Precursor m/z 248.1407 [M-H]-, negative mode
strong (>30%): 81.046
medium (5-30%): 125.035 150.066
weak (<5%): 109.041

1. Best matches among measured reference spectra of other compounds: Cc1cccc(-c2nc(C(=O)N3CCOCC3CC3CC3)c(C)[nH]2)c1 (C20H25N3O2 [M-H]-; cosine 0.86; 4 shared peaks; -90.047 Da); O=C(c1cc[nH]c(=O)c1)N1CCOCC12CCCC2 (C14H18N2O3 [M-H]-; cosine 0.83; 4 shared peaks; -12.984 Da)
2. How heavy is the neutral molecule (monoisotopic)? 249.1477
3. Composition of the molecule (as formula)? C13H19N3O2
4. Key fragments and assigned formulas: 150.066 C7H8N3O-, 81.046 C4H5N2-
5. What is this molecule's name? 4-(3-methyl-1H-pyrazole-5-carbonyl)-octahydro-2H-1,4-benzoxazine
6. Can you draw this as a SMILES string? Cc1cc(C(=O)N2CCOC3CCCCC32)[nH]n1
7. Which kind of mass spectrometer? Bruker timsTOF Pro 2
8. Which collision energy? 40 eV
9. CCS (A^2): 162.3
